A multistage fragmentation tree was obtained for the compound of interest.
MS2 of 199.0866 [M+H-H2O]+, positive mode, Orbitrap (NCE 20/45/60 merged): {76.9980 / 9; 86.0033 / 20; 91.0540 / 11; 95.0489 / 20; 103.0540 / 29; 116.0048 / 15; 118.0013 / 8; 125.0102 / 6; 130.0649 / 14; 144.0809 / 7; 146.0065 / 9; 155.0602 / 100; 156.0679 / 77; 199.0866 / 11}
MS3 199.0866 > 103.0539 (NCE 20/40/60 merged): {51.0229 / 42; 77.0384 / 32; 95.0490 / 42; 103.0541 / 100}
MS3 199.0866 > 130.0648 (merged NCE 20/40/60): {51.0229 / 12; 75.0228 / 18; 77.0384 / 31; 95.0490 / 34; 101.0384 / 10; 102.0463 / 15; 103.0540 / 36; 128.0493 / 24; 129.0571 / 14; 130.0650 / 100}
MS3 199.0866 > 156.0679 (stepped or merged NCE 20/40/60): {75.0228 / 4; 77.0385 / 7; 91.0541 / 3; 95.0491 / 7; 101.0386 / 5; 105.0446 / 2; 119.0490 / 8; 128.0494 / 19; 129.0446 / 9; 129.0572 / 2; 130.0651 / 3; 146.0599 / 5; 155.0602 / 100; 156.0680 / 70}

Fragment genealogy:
C12H11N2O+ -(C2H3O)-> C10H8N2+
1. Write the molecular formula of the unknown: C12H12N2O2
2. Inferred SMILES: Cc1ccc(-n2nc(C(=O)O)cc2C)cc1
